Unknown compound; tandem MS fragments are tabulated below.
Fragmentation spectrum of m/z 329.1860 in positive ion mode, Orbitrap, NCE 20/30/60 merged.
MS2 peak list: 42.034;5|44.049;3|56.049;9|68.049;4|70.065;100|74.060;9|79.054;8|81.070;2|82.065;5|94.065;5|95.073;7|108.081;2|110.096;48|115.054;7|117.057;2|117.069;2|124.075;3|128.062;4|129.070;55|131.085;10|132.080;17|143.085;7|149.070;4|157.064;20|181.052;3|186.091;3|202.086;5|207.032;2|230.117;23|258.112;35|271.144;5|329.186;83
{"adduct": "[M+H]+", "formula": "C19H24N2O3", "smiles": "c1ccc2c(c1)C1(CC2)CC(=O)N(CC(O)CN(C)C2CC2)C1=O"}
